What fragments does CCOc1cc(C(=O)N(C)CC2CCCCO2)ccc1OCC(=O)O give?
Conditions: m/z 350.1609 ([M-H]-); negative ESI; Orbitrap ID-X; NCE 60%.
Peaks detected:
strong (>30%): 263.1162 [C14H17NO4-] 264.1240 [C14H18NO4-]
medium (5-30%): 108.0213 [C6H4O2-] 136.0161 [C7H4O3-] 164.0348 178.0504 [C9H8NO3-]
weak (<5%): 109.0290 [C6H5O2-] 123.0079 149.0114 165.0426 166.0506 205.0738 [C11H11NO3-] 235.1216 [C13H17NO3-] 248.0926 [C13H14NO4-] 262.1082 [C14H16NO4-]
